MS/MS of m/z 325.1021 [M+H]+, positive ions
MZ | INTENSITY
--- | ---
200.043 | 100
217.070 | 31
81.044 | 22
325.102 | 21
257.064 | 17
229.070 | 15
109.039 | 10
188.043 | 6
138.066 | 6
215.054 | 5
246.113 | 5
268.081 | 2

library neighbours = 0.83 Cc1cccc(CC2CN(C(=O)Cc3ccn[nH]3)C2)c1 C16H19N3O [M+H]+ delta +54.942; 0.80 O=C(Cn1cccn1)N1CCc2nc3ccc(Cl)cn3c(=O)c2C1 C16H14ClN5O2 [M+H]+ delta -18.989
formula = C13H11F3N6O
groups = amide, pyridine, imidazole, trifluoromethyl
smiles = c1nccn1CC(=O)NCc1nnc2cc(C(F)(F)F)ccn12
instrument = Orbitrap ID-X
collision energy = NCE 30%
